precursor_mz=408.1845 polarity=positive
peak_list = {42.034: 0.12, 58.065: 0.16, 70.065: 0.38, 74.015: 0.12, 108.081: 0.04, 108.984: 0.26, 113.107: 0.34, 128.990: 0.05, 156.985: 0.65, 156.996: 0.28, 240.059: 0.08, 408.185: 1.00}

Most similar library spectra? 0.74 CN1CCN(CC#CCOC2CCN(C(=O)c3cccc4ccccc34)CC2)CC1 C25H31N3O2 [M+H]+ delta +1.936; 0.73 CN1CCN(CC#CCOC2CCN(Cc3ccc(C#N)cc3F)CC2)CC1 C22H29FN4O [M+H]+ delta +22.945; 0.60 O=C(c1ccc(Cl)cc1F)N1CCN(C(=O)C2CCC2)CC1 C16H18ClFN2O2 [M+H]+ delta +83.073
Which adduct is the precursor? [M+H]+
Formula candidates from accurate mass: C21H27ClFN3O2 (-0.9 ppm), C14H26F5N5OS (-1.5 ppm), C22H31ClNO2P (-2.1 ppm), C11H30N5O9P (-2.2 ppm), C16H27ClF5N3O (+2.3 ppm); 54 CHNOPSFCl formulas within 5 ppm
Molecular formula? C21H27ClFN3O2
Which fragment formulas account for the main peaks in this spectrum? 156.985 C7H3ClFO+; 113.107 C6H13N2+; 108.984 C6H2Cl+; 70.065 C4H8N+; 58.065 C3H8N+
Best-matching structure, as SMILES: CN1CCN(CC#CCOC2CCN(C(=O)c3c(F)cccc3Cl)CC2)CC1
MS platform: Orbitrap ID-X, MSn scans merged into one pseudo-MS2
Collision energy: NCE 20/40/45/60 merged
